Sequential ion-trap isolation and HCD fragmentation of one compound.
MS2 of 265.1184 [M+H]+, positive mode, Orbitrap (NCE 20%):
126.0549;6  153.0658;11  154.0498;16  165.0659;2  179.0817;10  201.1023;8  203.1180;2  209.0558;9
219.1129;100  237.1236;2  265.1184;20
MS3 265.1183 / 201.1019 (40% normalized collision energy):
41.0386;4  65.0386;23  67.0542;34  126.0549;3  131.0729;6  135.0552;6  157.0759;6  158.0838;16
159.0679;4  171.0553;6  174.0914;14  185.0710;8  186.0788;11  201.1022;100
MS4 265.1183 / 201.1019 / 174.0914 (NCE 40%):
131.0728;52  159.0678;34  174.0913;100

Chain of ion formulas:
C13H17N2O4+, minus CH4O3 gives C12H13N2O+, minus CHN gives C11H12NO+
What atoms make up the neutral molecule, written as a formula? C13H16N2O4. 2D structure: COc1ccnc(C(=O)NC(CC2CC2)C(=O)O)c1.
